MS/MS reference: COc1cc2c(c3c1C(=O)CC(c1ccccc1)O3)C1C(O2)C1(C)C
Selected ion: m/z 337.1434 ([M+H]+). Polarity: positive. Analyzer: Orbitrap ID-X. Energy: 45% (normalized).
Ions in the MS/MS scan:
233.081 999 C13H13O4+
218.058 76 C12H10O4+
215.071 120 C13H11O3+
205.086 83 C12H13O3+
205.050 39 C11H9O4+
203.034 46 C11H7O4+
193.050 81 C10H9O4+
191.070 84 C11H11O3+
191.034 223 C10H7O4+
179.034 60 C9H7O4+
177.091 48 C11H13O2+
163.039 59 C9H7O3+
153.018 84
131.049 113 C9H7O+
125.023 40
109.065 193 C7H9O+
103.054 45 C8H7+
81.070 63 C6H9+
